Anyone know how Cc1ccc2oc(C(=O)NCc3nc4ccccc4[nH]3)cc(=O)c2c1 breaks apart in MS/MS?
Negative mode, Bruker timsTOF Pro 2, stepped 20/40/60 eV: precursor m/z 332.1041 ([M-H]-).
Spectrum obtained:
(332.1051,54%) C19H14N3O3-; (172.0515,100%) C9H6N3O-; (159.0452,40%) C10H7O2-; (144.0567,4%) C8H6N3-; (117.0462,6%) C7H5N2-; (115.0556,3%) C9H7-
Ion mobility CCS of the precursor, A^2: 184.2
